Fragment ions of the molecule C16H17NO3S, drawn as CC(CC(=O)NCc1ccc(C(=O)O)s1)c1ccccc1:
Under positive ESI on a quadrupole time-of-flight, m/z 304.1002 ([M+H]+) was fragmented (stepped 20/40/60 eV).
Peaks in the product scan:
over 30% | 105.0703 [C8H9+], 113.0060 [C5H5OS+], 141.0012 [C6H5O2S+]
5 to 30% | 85.0108 [C4H5S+], 97.0109 [C5H5S+], 147.0812 [C10H11O+]
CCS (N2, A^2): 172.6
